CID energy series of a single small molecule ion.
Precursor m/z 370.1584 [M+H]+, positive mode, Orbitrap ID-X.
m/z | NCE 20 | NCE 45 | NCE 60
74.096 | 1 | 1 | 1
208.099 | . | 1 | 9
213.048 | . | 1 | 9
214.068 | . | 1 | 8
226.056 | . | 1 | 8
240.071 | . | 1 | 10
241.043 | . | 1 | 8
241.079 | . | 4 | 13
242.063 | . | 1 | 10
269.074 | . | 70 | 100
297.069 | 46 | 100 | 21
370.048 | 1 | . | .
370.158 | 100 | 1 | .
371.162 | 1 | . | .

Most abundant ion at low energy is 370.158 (C20H24N3O2S+); at high energy it is 269.074 (C15H13N2OS+).
1. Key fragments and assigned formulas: 297.069 C16H13N2O2S+; 269.074 C15H13N2OS+; 241.079 C14H13N2S+; 240.071 C14H12N2S+
2. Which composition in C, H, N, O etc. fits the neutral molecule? C20H23N3O2S
3. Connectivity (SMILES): CCN(CC)C(=O)c1sc2nc(-c3ccco3)c3c(c2c1N)CCCC3
